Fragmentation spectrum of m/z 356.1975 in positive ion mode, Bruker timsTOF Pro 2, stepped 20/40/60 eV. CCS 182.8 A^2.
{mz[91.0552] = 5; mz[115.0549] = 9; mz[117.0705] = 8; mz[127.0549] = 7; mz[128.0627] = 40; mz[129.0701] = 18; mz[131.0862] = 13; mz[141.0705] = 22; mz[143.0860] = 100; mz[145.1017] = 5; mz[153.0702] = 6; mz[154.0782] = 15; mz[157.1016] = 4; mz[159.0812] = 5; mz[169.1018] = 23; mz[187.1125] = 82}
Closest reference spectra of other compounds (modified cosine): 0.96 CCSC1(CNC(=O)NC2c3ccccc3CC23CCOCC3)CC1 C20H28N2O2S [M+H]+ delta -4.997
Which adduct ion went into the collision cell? [M+H]+
Deduce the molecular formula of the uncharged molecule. C20H25N3O3
Any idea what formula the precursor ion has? C20H26N3O3+
Suggested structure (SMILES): CCc1onc(C)c1NC(=O)NC1c2ccccc2CC12CCOCC2
